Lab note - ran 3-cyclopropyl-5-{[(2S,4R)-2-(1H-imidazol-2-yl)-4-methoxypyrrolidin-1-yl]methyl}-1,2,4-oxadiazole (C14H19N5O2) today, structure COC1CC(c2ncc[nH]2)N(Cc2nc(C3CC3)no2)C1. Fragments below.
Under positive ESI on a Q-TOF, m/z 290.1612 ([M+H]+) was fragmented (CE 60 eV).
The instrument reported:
strong (>30%): 80.0496 [C5H6N+]
medium (5-30%): 69.0452 [C3H5N2+] 78.0342 [C5H4N+] 84.0446 [C4H6NO+] 95.0611 [C5H7N2+] 107.0607 [C6H7N2+] 119.0609 [C7H7N2+]
weak (<5%): 68.0493 [C4H6N+] 81.0454 [C4H5N2+] 112.0754 [C6H10NO+]
Ion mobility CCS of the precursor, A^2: 167.8
